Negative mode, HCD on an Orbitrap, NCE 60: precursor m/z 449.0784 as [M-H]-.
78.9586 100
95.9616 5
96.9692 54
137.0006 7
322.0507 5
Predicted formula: C17H16FN6O6P. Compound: Tedizolid phosphate. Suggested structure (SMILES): Cn1nnc(-c2ccc(-c3ccc(N4CC(COP(=O)(O)O)OC4=O)cc3F)cn2)n1.
